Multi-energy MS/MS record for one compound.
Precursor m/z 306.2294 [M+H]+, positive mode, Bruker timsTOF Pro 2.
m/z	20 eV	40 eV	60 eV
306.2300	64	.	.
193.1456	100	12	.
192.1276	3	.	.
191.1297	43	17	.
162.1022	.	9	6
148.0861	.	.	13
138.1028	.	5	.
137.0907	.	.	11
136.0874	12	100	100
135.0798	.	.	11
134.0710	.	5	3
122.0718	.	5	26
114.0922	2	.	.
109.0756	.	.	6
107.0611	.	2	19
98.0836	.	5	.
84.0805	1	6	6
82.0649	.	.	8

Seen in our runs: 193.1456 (C10H17N4+) tops the low-energy scan, 136.0874 (C7H10N3+) tops the high-energy scan.
Fragments: 193.1456 C10H17N4+; 191.1297 C10H15N4+; 148.0861 C8H10N3+; 136.0874 C7H10N3+; 122.0718 C6H8N3+
Formula: C16H27N5O
Smiles: CN1CCN(c2ncc(CNC3CCC(O)CC3)cn2)CC1
